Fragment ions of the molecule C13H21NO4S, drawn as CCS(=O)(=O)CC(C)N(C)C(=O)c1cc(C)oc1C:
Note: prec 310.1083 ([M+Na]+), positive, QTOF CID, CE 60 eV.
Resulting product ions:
194.1214 (4), 194.1148 (7), 136.0766 (6, C8H10NO+), 123.0442 (100, C7H7O2+), 81.0337 (15, C5H5O+), 70.0661 (4, C4H8N+)
